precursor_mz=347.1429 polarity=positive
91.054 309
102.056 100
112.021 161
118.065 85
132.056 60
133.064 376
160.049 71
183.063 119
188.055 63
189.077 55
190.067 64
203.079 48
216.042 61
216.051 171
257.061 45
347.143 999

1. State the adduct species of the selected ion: [M+H]+
2. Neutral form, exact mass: 346.1351
3. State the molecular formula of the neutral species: C18H22N2O3S
4. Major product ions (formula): 190.067 C11H12NS+, 112.021 C5H6NS+, 102.056 C4H8NO2+, 91.054 C7H7+
5. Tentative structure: CCN(CC(C)C(=O)O)C(=O)c1sc(Cc2ccccc2)nc1C
6. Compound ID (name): 3-[1-(2-benzyl-4-methyl-1,3-thiazol-5-yl)-N-ethylformamido]-2-methylpropanoic acid
7. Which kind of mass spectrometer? Bruker timsTOF Pro 2
8. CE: stepped 20/40/60 eV
9. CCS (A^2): 183.0
